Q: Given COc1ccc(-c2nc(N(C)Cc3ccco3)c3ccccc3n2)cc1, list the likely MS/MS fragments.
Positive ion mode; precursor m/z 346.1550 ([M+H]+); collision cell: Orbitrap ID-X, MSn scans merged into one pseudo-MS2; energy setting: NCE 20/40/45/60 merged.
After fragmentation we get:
> 30 % | 346.155 [C21H20N3O2+] 266.129 [C16H16N3O+] 264.113 [C16H14N3O+] 251.105 235.087 [C15H11N2O+] 223.110 192.068 [C13H8N2+] 81.033 [C5H5O+]
5–30 % | 222.103 [C14H12N3+] 221.095 220.063 [C14H8N2O+] 197.095 [C12H11N3+] 194.084 [C13H10N2+] 193.076 [C13H9N2+] 164.049 53.038 [C4H5+]
